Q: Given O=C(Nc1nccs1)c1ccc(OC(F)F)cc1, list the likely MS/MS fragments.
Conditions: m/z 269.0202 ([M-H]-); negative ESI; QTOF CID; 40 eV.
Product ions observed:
peak_list <- data.frame(moz = c(97.9947, 123.0255, 143.0250, 148.0207, 191.0265, 211.0326),
  rel_int = c(13, 22, 12, 9, 49, 100))
CCS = 154.2
